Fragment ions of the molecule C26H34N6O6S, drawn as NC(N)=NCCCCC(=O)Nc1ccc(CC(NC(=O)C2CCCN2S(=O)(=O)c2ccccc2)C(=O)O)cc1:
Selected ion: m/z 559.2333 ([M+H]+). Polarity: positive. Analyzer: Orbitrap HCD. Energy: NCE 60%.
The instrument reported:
70.0649 | 6 <C4H8N+>
77.0384 | 10 <C6H5+>
95.0489 | 24
100.0755 | 28 <C5H10NO+>
120.0806 | 5 <C8H10N+>
141.0004 | 55 <C6H5O2S+>
210.0588 | 100 <C10H12NO2S+>
217.1340 | 10 <C13H17N2O+>
